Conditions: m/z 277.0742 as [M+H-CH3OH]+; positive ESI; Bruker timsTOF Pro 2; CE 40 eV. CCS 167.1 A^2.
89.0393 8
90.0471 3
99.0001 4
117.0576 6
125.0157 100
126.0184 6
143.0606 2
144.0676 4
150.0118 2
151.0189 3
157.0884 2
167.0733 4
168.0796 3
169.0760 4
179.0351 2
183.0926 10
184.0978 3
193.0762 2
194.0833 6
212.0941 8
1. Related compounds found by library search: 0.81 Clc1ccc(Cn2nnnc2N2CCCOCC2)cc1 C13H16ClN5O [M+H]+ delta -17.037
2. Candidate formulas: C15H17ClN2O3 (+1.2 ppm), C13H21FO3S2 (+4.9 ppm), C16H20O2S2 (+8.7 ppm), C11H21N2O4PS (-9.2 ppm); 56 CHNOPSFCl formulas within 10 ppm
3. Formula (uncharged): C15H17ClN2O3
4. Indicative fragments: 125.0157 = chlorobenzyl
5. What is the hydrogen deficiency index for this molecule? 8
6. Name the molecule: 3-[(2-chlorophenyl)methyl]-5-(4-methoxyoxan-4-yl)-1,2,4-oxadiazole
7. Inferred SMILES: COC1(c2nc(Cc3ccccc3Cl)no2)CCOCC1
